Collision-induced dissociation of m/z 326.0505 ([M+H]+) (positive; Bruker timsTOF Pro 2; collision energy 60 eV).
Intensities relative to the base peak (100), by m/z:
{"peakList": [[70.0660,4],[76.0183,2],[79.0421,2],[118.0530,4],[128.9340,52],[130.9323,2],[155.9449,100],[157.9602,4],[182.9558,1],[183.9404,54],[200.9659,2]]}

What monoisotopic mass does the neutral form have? 325.0426
Which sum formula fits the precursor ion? C13H17BrN3O2+
List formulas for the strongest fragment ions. 183.9404 C6H3BrNO+; 155.9449 C5H3BrN+; 70.0660 C4H8N+
What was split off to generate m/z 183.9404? C7H14N2O
So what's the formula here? C13H16BrN3O2
Name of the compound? 3-bromo-N-(1-propanoylpyrrolidin-3-yl)pyridine-4-carboxamide
Resolved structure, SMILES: CCC(=O)N1CCC(NC(=O)c2ccncc2Br)C1
